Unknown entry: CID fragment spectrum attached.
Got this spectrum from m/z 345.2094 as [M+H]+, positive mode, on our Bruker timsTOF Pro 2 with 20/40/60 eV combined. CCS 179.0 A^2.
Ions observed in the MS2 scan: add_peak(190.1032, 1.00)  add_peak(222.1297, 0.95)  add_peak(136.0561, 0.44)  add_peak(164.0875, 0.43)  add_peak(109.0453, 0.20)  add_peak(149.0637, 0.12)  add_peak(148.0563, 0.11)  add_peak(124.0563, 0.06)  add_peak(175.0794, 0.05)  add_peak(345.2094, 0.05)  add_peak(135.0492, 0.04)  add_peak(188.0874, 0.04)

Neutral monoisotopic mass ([M+H]+): 345.2094 - 1.0073 = 344.2021 Da
31 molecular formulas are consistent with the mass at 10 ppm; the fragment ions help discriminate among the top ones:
C18H32O4S 0.0 ppm, 91%
C19H25FN4O +2.6 ppm, 99%
C9H23F3N10O +3.7 ppm, 75%
C12H22F2N10 +7.0 ppm, 70%
Fragment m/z 109.0453 (C7H6F+) is derivable from C19H25FN4O only; C18H32O4S lacks the atoms for it.
Taking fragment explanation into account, C19H25FN4O ranks highest (+2.6 ppm; RDBE 9).
Which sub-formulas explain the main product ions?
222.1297 C13H17FNO+, loss of C6H9N3
190.1032 C12H13FN+, loss of C7H13N3O
164.0875 C10H11FN+, loss of C9H15N3O
136.0561 C8H7FN+, loss of C11H19N3O
109.0453 C7H6F+, loss of C12H20N4O; fluorobenzyl
Annotated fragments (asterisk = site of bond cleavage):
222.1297 *Cc1cc(F)ccc1N1CCC(OC)CC1
190.1032 *Cc1cc(F)ccc1N1CCC(*)CC1
136.0561 *c1ccc(F)cc1CN(*)C
109.0453 *Cc1cc(F)ccc1*
With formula C19H25FN4O, the structure that explains the spectrum is COC1CCN(c2ccc(F)cc2CN(C)c2nccc(C)n2)CC1.
Isomers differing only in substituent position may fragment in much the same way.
